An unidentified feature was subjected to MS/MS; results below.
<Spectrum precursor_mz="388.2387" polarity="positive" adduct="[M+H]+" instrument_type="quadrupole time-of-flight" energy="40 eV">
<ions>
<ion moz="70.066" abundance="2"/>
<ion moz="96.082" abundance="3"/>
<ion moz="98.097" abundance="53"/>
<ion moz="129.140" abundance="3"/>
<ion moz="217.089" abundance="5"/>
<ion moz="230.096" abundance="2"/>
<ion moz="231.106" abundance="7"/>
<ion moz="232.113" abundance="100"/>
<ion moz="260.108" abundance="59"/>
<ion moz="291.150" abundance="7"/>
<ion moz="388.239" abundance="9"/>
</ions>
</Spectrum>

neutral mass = 387.2311
precursor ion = C25H30N3O+
fragments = 291.150 C19H19N2O+; 260.108 C18H14NO+; 232.113 C17H14N+; 231.106 C17H13N+; 98.097 C6H12N+
formula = C25H29N3O
rdbe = 13
groups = amide, tertiary amine, benzene ring, pyridine, piperidine
smiles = Cc1nc2ccccc2c(-c2ccccc2)c1CC(=O)N(C)C1CCN(C)CC1
